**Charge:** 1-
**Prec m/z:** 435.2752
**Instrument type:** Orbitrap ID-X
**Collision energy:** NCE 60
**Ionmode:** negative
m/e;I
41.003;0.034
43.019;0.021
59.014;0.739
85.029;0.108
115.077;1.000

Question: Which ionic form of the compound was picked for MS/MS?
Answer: [M-H]-
Question: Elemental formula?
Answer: C25H40O6
Question: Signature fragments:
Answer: 59.014 = acetate or sugar cross-ring ion
Question: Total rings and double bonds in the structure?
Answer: 6
Question: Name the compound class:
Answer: Organic acids and derivatives > Hydroxy acids and derivatives > Medium-chain hydroxy acids and derivatives
Question: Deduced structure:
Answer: C1=CC2=CC(C)CC(OC(=O)C(C)(C)CC)C2C(CCC(O)CC(O)CC(=O)O)C1C
Question: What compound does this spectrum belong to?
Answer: Simvastatin acid
